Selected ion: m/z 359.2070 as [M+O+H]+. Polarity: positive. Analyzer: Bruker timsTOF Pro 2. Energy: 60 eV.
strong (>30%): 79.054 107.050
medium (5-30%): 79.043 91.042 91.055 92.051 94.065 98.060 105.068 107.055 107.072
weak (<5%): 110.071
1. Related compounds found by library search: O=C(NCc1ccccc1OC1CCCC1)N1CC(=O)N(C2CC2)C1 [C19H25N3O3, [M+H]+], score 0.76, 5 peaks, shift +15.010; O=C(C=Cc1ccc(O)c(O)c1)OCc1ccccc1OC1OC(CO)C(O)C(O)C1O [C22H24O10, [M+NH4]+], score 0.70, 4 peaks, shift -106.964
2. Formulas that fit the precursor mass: C11H30N6O4S (-0.3 ppm), C19H26N4O2 (-2.2 ppm), C16H29F3O4 (+8.8 ppm); 33 CHNOPSFCl formulas within 10 ppm
3. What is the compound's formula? C19H26N4O2
4. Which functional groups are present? amide, benzene ring, piperidine
5. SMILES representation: CC(C)c1cccc(OCC(=O)N2CCC(c3nncn3C)CC2)c1
6. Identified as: 1-[4-(4-methyl-4H-1,2,4-triazol-3-yl)piperidin-1-yl]-2-[3-(propan-2-yl)phenoxy]ethan-1-one
